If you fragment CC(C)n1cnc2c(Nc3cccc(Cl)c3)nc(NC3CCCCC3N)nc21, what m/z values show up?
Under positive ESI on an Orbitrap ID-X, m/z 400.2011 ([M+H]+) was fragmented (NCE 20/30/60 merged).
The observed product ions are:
strong (>30%): 261.0657 [C11H10ClN6+] 81.0697 [C6H9+] 383.1748 [C20H24ClN6+] 400.2012 [C20H27ClN7+] 303.1123 [C14H16ClN6+]
medium (5-30%): 244.0392 [C11H7ClN5+] 79.0540 [C6H7+] 56.0494 [C3H6N+] 98.0962 [C6H12N+] 341.1286 [C17H18ClN6+] 273.0661 [C12H10ClN6+] 134.0461
